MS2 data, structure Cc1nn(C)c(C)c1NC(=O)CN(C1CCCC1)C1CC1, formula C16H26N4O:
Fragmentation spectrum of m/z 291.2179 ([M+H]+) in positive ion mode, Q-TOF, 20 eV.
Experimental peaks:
strong (>30%): 223.1561 [C11H19N4O+] 291.2189 [C16H27N4O+]
medium (5-30%): 126.1033 [C6H12N3+] 138.1286 [C9H16N+]
weak (<5%): 166.0986 [C8H12N3O+]
Collision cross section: 170.9
